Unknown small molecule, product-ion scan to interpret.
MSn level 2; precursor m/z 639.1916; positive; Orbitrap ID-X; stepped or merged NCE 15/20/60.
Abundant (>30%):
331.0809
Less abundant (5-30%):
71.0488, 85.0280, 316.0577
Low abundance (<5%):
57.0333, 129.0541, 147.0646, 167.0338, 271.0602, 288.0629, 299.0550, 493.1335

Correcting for [M+H]+, the parent compound comes out at 639.1916 - 1.0073 = 638.1843 Da.
Considering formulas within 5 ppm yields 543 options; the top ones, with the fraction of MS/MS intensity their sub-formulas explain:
C29H33F3N4O5S2 -0.2 ppm, 99%
C25H38ClF2N6O3PS2 +0.3 ppm, 99%
C29H34O16 -0.6 ppm, 97%
Equal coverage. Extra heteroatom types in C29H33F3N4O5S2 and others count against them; C29H34O16 stands (-0.6 ppm, RDBE 13).
Going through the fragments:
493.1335 C23H25O12+, loss of an anhydro-deoxyhexose (C6H10O4)
331.0809 C17H15O7+, loss of C12H20O9
316.0577 C16H12O7+, loss of C13H23O9
85.0280 C4H5O2+, loss of C25H30O14
71.0488 C4H7O+, loss of C25H28O15
Candidate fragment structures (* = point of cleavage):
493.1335 *OCC1OC(Oc2c(-c3ccc(OC)c(O)c3)oc3cc(OC)cc(O)c3c2=O)C(O)C(O)C1O
331.0809 *Oc1c(-c2ccc(OC)c(O)c2)oc2cc(OC)cc(O)c2c1=O
85.0280 *C(C)C(O)C(*)O
Likely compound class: Phenylpropanoids and polyketides / Flavonoids
Conclusion: Ombuoside, C29H34O16, COc1cc(O)c2c(=O)c(OC3OC(COC4OC(C)C(O)C(O)C4O)C(O)C(O)C3O)c(-c3ccc(OC)c(O)c3)oc2c1.
